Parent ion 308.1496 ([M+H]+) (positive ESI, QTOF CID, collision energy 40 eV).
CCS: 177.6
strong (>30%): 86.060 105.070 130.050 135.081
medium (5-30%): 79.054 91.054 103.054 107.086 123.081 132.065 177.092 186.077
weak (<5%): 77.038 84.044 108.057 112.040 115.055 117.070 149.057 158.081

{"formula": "C16H21NO5", "smiles": "c1(C)cc(C)cc(OCCC(=O)N2CCOCC2C(=O)O)c1"}
